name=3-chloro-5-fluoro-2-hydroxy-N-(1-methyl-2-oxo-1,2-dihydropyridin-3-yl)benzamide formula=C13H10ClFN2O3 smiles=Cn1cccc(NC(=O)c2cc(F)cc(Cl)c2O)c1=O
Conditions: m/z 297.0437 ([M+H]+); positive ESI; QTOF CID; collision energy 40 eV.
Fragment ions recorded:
tall (30-100%) | 125.072	172.980 [C7H3ClFO2+]
medium (5-30%) | 107.062	116.992 [C5H3ClF+]	279.033 [C13H9ClFN2O2+]
short (0-5%) | 82.053 [C4H6N2+]	83.060 [C4H7N2+]	144.986 [C6H3ClFO+]
CCS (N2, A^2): 158.3
